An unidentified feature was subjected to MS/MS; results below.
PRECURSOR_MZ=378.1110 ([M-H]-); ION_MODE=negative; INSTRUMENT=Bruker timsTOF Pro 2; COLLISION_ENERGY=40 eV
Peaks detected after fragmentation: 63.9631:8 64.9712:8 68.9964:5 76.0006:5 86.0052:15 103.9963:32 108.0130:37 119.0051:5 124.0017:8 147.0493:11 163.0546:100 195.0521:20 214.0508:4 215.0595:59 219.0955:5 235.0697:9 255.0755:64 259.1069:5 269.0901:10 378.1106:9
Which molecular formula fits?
C15H20F3N3O3S
SMILES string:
CN(C)S(=O)(=O)N(Cc1ccc(C(=O)NCC(F)(F)F)cc1)C1CC1
